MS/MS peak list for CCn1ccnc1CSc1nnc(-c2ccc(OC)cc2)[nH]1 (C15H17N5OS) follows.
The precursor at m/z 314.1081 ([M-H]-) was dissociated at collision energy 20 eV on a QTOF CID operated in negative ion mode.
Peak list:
intense	205.0317 [C9H7N3OS-],314.1080 [C15H16N5OS-]
moderate	162.0017,177.0253 [C7H5N4S-]
faint	118.0297
Collision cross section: 178.4
